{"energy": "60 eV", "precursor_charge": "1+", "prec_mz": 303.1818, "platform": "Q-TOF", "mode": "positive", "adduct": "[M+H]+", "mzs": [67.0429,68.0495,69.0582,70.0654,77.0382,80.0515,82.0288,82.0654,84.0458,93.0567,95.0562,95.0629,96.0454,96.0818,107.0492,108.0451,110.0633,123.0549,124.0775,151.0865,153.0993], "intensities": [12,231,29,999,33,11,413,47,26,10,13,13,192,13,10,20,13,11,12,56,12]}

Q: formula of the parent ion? C16H23N4O2+
Dominant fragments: 151.0865 C8H11N2O+; 96.0454 C5H6NO+; 82.0288 C4H4NO+; 70.0654 C4H8N+; 68.0495 C4H6N+
Composition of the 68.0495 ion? C4H6N+
Neutral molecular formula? C16H22N4O2
Calculate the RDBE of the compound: 8
What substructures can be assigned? tertiary amine, pyridine, pyrrolidine
Top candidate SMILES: CN(C)Cc1cc(OC2CCN(Cc3cocn3)C2)ccn1
Which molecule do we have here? dimethyl({[4-({1-[(1,3-oxazol-4-yl)methyl]pyrrolidin-3-yl}oxy)pyridin-2-yl]methyl})amine
